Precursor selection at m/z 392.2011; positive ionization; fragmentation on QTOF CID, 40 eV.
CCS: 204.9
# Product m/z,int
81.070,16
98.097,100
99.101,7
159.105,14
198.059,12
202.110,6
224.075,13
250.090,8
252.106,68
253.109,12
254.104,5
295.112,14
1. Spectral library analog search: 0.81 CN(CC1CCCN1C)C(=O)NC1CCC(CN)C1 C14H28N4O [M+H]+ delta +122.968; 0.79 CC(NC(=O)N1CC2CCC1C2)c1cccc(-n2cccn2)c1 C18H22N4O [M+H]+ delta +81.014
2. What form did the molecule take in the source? [M+H]+
3. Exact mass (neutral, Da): 391.1930
4. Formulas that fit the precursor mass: C20H29N3O3S (+2.2 ppm), C10H27F2N9O3S (+3.2 ppm), C16H29N3O8 (-4.2 ppm), C21H22FN7 (+4.5 ppm), C11H28F2N7O4P (+7.6 ppm); 75 CHNOPSFCl formulas within 10 ppm
5. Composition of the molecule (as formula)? C20H29N3O3S
6. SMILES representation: CCS(=O)(=O)c1ccc(N2CCC(NC(=O)NC34CCCC3C4)CC2)cc1
7. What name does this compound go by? 3-{bicyclo[3.1.0]hexan-1-yl}-1-{1-[4-(ethanesulfonyl)phenyl]piperidin-4-yl}urea
